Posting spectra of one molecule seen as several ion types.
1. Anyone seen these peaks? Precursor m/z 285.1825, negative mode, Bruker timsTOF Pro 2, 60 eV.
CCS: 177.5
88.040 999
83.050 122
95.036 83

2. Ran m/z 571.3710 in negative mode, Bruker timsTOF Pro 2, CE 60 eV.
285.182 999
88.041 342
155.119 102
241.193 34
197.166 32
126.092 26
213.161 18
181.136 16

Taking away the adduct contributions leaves 286.1898 from 285.1825 as [M-H]-, 286.1891 from 571.3710 as [2M-H]-.
formula	C14H26N2O4
fragments	from the [M-H]- precursor, 88.040 C3H6NO2-, 83.050 C5H7O-
smiles	CC1CN(C(C(=O)NC(C)C(=O)O)C(C)C)CC(C)O1
